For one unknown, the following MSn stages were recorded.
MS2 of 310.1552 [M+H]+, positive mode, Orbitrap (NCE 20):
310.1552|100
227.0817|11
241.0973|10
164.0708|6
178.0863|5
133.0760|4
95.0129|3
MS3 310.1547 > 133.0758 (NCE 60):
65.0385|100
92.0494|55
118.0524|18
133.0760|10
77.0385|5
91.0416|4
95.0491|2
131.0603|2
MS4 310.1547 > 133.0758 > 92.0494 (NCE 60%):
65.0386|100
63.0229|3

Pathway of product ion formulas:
C18H20N3O2+ -(C10H11NO2)-> C8H9N2+ -(C2H3N)-> C6H6N+
formula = C18H19N3O2
smiles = Cn1c(C2CCCCN2C(=O)c2ccco2)nc2ccccc21
